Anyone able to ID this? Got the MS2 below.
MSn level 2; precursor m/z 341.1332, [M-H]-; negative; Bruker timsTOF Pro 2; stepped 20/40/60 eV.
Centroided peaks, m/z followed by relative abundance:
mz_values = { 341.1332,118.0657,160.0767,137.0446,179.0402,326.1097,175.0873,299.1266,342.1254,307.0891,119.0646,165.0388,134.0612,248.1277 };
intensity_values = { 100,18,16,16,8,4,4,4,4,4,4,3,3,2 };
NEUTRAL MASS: 342.1402
PRECURSOR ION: C19H21N2O2S-
FRAGMENTS: 160.0767 C10H10NO-, 137.0446 C8H9S-, 118.0657 C8H8N-
FORMULA: C19H22N2O2S
SMILES: CC(=O)Nc1cccc(C(C)NC(=O)C2CC2c2ccc(C)s2)c1
